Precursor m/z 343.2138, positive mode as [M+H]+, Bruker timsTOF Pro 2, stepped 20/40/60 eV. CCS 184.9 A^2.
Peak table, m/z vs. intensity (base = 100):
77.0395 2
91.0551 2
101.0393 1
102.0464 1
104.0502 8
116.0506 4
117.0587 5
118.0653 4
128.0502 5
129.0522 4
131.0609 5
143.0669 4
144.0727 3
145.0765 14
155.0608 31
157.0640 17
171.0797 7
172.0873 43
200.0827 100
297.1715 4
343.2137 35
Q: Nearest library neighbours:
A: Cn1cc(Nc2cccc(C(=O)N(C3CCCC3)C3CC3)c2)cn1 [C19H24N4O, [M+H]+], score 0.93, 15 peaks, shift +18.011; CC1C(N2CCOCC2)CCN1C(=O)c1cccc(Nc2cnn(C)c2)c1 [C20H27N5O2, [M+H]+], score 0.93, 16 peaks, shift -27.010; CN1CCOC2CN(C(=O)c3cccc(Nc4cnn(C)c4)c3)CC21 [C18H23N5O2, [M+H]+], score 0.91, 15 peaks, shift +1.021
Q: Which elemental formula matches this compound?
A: C19H26N4O2
Q: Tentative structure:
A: CCOCC1CCCN(C(=O)c2cccc(Nc3cnn(C)c3)c2)C1
